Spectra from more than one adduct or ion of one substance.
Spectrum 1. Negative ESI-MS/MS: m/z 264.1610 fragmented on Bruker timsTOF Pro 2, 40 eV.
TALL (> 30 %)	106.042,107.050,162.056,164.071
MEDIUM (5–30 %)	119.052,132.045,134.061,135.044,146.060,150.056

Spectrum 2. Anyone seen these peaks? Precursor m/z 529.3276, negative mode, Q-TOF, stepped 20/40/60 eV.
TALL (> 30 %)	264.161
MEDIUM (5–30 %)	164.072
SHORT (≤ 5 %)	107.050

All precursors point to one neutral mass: 265.1683 from 264.1610 as [M-H]-, 265.1674 from 529.3276 as [2M-H]-.
1. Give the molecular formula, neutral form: C15H23NO3
2. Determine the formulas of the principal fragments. from the [2M-H]- precursor, 264.161 C15H22NO3-; 164.072 C9H10NO2-
3. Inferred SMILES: CCC(CC)C(O)CNC(=O)c1ccc(C)c(O)c1
